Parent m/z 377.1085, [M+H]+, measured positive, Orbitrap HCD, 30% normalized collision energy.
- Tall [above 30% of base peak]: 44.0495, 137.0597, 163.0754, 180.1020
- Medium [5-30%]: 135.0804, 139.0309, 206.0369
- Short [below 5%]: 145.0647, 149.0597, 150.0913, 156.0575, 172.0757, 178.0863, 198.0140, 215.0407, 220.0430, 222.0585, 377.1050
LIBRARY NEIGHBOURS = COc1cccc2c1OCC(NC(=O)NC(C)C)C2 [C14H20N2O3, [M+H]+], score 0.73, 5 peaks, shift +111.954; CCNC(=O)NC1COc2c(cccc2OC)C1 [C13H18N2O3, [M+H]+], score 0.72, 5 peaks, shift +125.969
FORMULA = C19H21ClN2O2S
CLASS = Benzazepines
SMILES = Oc1cc2c(cc1O)CN(C(=S)NCCc1ccc(Cl)cc1)CCC2
NAME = TO0A0464
